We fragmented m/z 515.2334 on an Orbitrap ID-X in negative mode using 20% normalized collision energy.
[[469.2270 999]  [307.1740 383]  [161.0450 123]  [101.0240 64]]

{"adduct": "[M+HCOO]-", "formula": "C20H38O12", "precursor_ion": "C21H39O14-", "groups": "alcohol; glycoside", "smiles": "CC(C)CCC(O)CCOC1OC(CO)C(O)C(O)C1OC1OC(CO)C(O)C(O)C1O"}
